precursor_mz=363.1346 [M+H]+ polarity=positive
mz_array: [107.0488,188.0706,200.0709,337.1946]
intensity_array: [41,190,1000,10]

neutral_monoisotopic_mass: 362.1267. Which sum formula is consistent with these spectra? C21H18N2O4. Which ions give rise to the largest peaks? 200.0709 C12H10NO2+, 188.0706 C11H10NO2+, 107.0488 C7H7O+. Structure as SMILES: O=C(Nc1ccc(CNC(=O)C2Cc3ccccc3O2)cc1)c1ccco1. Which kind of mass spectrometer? Bruker timsTOF Pro 2. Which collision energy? 20 eV. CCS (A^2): 191.5.
